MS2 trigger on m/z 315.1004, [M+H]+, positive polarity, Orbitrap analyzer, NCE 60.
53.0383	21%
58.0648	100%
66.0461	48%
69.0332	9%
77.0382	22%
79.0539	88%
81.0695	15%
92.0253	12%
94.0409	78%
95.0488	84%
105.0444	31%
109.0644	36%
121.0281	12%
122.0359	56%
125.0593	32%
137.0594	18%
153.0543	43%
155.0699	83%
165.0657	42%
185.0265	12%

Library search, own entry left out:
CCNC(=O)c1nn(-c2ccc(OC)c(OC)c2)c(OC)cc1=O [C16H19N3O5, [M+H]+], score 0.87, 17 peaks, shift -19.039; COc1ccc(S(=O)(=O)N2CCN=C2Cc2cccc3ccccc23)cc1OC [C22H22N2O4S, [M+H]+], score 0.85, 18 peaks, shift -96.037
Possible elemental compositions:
C16H14F4O2 (+0.4 ppm), C13H18N2O5S (-1.7 ppm), C19H16F2S (-3.0 ppm); 31 CHNOPSFCl formulas within 5 ppm
Anyone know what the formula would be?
C13H18N2O5S
Composition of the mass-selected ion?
C13H19N2O5S+
Hydrogen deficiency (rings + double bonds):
6
Give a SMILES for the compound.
COc1ccc(S(=O)(=O)NCC(=O)NC2CC2)cc1OC
